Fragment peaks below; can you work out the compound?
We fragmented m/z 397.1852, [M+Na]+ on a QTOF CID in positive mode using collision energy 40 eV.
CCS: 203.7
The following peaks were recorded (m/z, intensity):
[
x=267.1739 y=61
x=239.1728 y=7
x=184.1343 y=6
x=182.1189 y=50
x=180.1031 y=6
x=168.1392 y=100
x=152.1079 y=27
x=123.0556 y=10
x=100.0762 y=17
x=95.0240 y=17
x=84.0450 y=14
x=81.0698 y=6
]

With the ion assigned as [M+Na]+, the free molecule has mass 397.1852 - 22.9892 = 374.1960.
Neutral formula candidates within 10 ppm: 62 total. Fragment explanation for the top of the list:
C12H26N10O2S -0.3 ppm, 100%
C16H27FN4O5 -1.5 ppm, 100%
C19H26N4O4 +1.5 ppm, 100%
C17H31N2O5P -2.9 ppm, 100%
C18H31ClN2O4 -3.4 ppm, 100%
Parsimony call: C19H26N4O4 (+1.5 ppm, RDBE 9) beats C12H26N10O2S, which covers the fragments equally but needs more heteroatom kinds.
Top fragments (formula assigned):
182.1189 C10H16NO2+, loss of C9H10N3NaO2
168.1392 C10H18NO+, loss of C9H8N3NaO3
152.1079 C9H14NO+, loss of C10H12N3NaO3
100.0762 C5H10NO+, loss of C14H16N3NaO3; methylene-morpholinium
95.0240 C4H3N2O+, loss of C15H23N2NaO3
Record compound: 3-[3-(furan-2-yl)-1,2,4-oxadiazol-5-yl]-1-{4-[(morpholin-4-yl)methyl]piperidin-1-yl}propan-1-one [C19H26N4O4] O=C(CCc1nc(-c2ccco2)no1)N1CCC(CN2CCOCC2)CC1
Isomeric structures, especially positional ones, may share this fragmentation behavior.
